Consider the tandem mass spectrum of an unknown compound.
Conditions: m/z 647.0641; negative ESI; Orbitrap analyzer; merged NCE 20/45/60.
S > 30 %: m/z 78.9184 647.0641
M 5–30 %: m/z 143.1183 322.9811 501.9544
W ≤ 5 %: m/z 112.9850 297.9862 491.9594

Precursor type [M-H]-; M(neutral) = 647.0641 + 1.0073 = 648.0714 Da.
Allowing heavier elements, C31H30Br2N4O2 fits at -3.4 ppm (RDBE 18).
The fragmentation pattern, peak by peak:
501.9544 C24H14Br2N3-, loss of C7H15NO2
322.9811 C16H8BrN2O-, loss of C15H21BrN2O
297.9862 C15H9BrNO-, loss of C16H20BrN3O
143.1183 C7H15N2O-, loss of C24H14Br2N2O
78.9184 Br-, loss of C31H29BrN4O2; bromide
For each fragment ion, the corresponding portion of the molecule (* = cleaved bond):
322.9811 *N=C(*)c1c(-c2ccccc2)c2cc(Br)ccc2[nH]c1=O
297.9862 *c1c(-c2ccccc2)c2cc(Br)ccc2[nH]c1=O
143.1183 *N(*)C(=O)CCN(CC)CC
Identified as CCN(CC)CCC(=O)N1N=C(c2c(-c3ccccc3)c3cc(Br)ccc3[nH]c2=O)CC1c1ccc(Br)cc1 (molecular formula C31H30Br2N4O2).
